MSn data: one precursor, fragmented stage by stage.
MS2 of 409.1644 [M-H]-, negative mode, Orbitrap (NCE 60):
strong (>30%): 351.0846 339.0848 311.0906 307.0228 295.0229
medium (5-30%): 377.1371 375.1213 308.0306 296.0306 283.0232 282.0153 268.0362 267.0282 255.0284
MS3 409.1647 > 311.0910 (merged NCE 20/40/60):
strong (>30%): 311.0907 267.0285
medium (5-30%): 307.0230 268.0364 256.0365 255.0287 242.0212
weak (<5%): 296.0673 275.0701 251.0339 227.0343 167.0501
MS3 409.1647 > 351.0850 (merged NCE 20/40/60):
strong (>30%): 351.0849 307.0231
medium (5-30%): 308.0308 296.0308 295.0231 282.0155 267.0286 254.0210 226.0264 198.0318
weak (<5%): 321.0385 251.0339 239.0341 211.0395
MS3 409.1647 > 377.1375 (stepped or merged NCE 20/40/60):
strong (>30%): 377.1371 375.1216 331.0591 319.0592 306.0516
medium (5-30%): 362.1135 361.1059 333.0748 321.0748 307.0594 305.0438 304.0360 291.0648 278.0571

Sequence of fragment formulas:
C24H25O6- -(C6H10O)-> C18H15O5-
C24H25O6- -(C4H10)-> C20H15O6-
C24H25O6- -(CH4O)-> C23H21O5-
Question: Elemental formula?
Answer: C24H26O6
Question: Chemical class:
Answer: Organoheterocyclic compounds > Benzopyrans > 1-benzopyrans
Question: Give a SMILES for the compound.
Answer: Oc1cc(O)c(CC=C(C)C)c2oc3c(CC=C(C)C)c(OC)c(O)cc3c(=O)c12
Question: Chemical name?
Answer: Cratoxyarborenone E
